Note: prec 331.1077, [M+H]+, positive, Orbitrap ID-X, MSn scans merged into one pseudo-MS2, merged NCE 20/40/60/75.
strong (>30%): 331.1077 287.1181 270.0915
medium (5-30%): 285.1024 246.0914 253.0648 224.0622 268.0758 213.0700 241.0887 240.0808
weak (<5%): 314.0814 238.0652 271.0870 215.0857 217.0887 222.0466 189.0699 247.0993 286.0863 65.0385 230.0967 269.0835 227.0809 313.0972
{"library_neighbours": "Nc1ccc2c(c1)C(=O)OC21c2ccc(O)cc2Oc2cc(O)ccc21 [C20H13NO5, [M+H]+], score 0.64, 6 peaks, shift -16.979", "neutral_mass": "330.1004", "formula": "C20H14N2O3", "fragments": "287.1181 C19H15N2O+, 285.1024 C19H13N2O+, 270.0915 C19H12NO+, 268.0758 C19H10NO+, 253.0648 C19H9O+", "neutral_losses": "CO2 (carbon dioxide) to 287.1181; CH2O2 (formic acid (or H2O + CO)) to 285.1024", "class": "Benzopyrans / 1-benzopyrans", "smiles": "N=c1ccc2c(-c3ccccc3C(=O)O)c3ccc(N)cc3oc-2c1", "name": "Rhodamine 110"}
